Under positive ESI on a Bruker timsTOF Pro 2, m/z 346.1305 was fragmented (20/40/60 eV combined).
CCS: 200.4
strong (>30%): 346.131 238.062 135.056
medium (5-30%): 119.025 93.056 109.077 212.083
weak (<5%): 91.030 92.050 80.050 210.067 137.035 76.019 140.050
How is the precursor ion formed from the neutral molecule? [M+H]+. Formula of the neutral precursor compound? C19H15N5O2. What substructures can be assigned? nitrile, urea, benzene ring, pyridine. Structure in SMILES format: O(c1ccc(C#N)cc1)c1ccc(NC(=O)NCc2cccnc2)cn1. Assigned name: 1-[6-(4-cyanophenoxy)pyridin-3-yl]-3-[(pyridin-3-yl)methyl]urea.
